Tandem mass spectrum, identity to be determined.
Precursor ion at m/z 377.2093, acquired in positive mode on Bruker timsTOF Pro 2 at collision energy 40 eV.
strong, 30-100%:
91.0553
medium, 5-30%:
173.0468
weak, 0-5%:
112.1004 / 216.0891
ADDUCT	[M+H]+
FORMULA	C21H24N6O
SMILES	CC1CCN(C(=O)c2ccc(-n3cncn3)nc2)CCN1Cc1ccccc1
